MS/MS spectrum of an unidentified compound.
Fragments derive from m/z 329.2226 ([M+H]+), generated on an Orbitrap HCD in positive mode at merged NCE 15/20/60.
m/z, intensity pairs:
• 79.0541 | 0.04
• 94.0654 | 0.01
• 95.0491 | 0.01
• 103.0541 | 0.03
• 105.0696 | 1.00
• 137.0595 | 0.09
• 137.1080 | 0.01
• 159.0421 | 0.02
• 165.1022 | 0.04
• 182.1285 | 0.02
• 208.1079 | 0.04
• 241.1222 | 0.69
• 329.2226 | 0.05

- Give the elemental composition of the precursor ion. C20H29N2O2+
- Determine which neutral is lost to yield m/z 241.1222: C4H12N2
- Chemical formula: C20H28N2O2
- What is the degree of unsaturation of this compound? 8
- Groups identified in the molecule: methoxy; secondary amine; tertiary amine; benzene ring
- Compound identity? N-[2-(dimethylamino)ethyl]-N-[3-methoxy-4-(2-phenylethoxy)benzyl]amine
- Canonical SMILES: C(Cc1ccccc1)Oc1ccc(CNCCN(C)C)cc1OC
